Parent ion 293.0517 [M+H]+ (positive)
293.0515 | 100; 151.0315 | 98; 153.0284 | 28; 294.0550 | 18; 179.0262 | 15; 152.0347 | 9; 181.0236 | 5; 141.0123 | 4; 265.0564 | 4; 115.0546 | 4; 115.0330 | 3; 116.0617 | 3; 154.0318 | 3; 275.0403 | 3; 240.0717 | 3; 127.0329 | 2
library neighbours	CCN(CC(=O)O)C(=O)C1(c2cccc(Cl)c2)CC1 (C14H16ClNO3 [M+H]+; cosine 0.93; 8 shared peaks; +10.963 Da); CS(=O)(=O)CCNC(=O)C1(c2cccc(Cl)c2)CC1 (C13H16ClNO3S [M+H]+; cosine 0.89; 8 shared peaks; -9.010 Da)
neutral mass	292.0437
formula	C14H13ClN2OS
fragments	179.0262 C10H8ClO+, 151.0315 C9H8Cl+, 141.0123 C5H5N2OS+
rdbe	9
smiles	c1cc(Cl)ccc1C1(C(=O)Nc2nc(C)cs2)CC1
instrument	Bruker timsTOF Pro 2
collision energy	20 eV
ccs	167.0
